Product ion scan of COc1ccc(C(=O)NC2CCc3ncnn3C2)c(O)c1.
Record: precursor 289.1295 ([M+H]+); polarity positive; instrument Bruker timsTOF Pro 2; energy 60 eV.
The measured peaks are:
65.038 109 C5H5+
66.034 407 C4H4N+
78.035 88 C5H4N+
80.025 112 C3H2N3+
82.040 106 C3H4N3+
83.047 157 C5H7O+
84.056 224 C3H6N3+
95.050 999 C6H7O+
96.054 556 C4H6N3+
108.022 363
120.055 141 C6H6N3+
122.070 488 C6H8N3+
122.080 148
123.045 198 C7H7O2+
129.068 87
139.100 97 C6H11N4+
151.041 898 C8H7O3+
Collision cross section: 163.6
